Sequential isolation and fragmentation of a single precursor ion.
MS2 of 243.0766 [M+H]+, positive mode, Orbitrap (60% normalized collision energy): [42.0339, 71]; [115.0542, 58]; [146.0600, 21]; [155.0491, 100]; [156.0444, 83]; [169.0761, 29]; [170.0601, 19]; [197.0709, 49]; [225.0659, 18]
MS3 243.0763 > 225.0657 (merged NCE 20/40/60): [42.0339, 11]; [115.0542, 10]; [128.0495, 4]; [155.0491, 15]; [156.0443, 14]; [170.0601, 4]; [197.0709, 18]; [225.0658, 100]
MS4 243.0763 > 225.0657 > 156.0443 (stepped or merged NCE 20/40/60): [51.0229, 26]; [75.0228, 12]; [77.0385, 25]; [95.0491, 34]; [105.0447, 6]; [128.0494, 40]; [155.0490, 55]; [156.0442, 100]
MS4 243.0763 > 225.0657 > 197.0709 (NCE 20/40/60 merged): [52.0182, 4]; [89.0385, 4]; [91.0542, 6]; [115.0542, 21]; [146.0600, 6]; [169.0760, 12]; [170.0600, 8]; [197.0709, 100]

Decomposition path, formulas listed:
C13H11N2O3+ -(H2O)-> C13H9N2O2+ -(CO)-> C12H9N2O+
- Formula: C13H10N2O3
- SMILES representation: c12ccccc1occ2-c1nn(C)cc1C(=O)O
- Identified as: 3-(1-benzofuran-3-yl)-1-methyl-1H-pyrazole-4-carboxylic acid
